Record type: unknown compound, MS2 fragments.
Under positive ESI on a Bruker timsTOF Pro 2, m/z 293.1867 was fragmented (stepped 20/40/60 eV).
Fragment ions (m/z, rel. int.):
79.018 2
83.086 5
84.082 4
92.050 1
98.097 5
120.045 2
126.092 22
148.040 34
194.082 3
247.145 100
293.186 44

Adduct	[M+H]+
Precursor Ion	C16H25N2O3+
Neutral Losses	C2H6O (ethanol) to 247.145
Diagnostic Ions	84.082 = tetrahydropyridinium (piperidine type)
Formula	C16H24N2O3
Groups	ester; amide; piperidine
Smiles	CCOC(=O)c1[nH]c(C)c(C(=O)N2CCCC(C)C2)c1C
